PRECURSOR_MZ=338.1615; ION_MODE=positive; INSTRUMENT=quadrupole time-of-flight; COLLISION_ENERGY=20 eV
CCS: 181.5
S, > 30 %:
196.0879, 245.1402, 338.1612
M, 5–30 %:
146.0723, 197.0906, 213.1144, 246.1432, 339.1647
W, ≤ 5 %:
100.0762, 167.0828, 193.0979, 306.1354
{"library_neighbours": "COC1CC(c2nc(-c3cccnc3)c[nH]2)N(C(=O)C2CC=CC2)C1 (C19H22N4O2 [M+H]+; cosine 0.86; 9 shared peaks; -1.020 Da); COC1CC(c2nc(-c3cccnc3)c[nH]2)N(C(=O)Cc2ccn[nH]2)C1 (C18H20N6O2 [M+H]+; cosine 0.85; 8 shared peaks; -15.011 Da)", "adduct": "[M+H]+", "candidate_formulas": "C18H19N5O2 (+1.0 ppm), C12H25Cl2N7 (-1.9 ppm), C11H24N5O5P (+8.1 ppm), C13H17F2N9 (-9.7 ppm); 38 CHNOPSFCl formulas within 10 ppm", "formula": "C18H19N5O2", "smiles": "c1ccncc1-c1c[nH]c(C2CC(OC)CN2C(=O)c2ccc[nH]2)n1"}
